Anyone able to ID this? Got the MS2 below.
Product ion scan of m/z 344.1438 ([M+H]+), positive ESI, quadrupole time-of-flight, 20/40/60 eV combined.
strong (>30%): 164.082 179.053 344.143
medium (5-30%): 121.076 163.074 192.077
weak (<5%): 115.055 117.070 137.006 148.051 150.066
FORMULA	C18H21N3O2S
SMILES	CC1CCc2sc(C(=O)N3CCc4nn(C)c(=O)cc4C3)cc2C1
